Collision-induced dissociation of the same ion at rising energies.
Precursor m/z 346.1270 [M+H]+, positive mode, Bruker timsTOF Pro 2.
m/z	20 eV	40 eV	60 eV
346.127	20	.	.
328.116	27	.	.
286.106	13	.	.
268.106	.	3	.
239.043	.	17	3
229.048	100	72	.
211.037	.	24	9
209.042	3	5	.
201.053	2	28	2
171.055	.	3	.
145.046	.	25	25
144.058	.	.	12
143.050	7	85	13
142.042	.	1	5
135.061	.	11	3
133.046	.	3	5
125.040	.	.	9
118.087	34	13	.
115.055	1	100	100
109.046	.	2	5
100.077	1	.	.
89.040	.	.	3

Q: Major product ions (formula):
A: 328.116 C16H17F3NO3+; 286.106 C14H15F3NO2+; 229.048 C11H8F3O2+; 211.037 C11H6F3O+; 201.053 C10H8F3O+; 145.046 C7H7F2O+; 144.058 C10H8O+; 118.087 C5H12NO2+
Q: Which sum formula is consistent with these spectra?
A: C16H18F3NO4
Q: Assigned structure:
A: CCN(CCC(=O)O)C(=O)C1CC1c1ccccc1OC(F)(F)F
